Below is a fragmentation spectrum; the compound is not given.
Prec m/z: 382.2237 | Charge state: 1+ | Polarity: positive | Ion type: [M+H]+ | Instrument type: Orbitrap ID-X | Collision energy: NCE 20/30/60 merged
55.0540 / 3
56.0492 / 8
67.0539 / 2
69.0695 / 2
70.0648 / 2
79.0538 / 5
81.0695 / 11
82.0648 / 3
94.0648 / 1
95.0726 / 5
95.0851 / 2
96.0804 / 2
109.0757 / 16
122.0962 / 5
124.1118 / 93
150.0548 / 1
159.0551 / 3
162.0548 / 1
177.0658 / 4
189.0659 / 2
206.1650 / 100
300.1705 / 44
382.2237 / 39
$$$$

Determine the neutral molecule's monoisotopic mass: 381.2165
Which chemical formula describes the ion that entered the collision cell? C21H28N5O2+
Write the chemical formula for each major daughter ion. 300.1705 C17H22N3O2+, 206.1650 C12H20N3+, 124.1118 C8H14N+, 109.0757 C6H9N2+, 95.0726 C6H9N+, 81.0695 C6H9+, 79.0538 C6H7+, 56.0492 C3H6N+
Assign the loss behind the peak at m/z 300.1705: C4H6N2
Neutral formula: C21H27N5O2
Functional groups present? methoxy; tertiary amine; benzene ring; piperidine; pyrazole; pyrimidine
What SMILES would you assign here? COc1ccc2c(=O)n(CC3CCN(CCn4cc(C)cn4)CC3)cnc2c1
Library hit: 7-methoxy-3-({1-[2-(4-methyl-1H-pyrazol-1-yl)ethyl]piperidin-4-yl}methyl)-3,4-dihydroquinazolin-4-one
